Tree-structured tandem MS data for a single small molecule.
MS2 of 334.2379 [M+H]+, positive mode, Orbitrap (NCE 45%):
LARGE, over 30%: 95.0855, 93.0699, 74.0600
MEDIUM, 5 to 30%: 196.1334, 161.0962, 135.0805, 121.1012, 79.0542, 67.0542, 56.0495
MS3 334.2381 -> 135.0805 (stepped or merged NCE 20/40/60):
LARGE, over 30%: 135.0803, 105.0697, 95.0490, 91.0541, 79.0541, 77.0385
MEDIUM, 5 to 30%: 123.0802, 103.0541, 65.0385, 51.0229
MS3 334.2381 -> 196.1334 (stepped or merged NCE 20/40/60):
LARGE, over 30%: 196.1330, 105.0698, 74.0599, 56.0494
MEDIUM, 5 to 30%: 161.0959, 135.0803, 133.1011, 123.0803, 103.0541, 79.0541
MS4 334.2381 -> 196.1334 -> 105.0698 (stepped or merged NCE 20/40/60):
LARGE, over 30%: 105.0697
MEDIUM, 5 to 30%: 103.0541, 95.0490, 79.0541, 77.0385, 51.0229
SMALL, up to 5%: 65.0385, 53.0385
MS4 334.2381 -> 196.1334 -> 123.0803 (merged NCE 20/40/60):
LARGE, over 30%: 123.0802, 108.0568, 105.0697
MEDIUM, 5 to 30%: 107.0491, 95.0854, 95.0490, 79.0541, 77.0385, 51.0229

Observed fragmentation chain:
C20H32NO3+ -(C11H21NO2)-> C9H11O+
C20H32NO3+ -(C9H14O)-> C11H18NO2+ -(C3H9NO2)-> C8H9+
C20H32NO3+ -(C9H14O)-> C11H18NO2+ -(C3H7NO)-> C8H11O+
Formula: C20H31NO3
Smiles: Cc1cccc(C)c1OCC(O)CNC1CCCC12CCOCC2
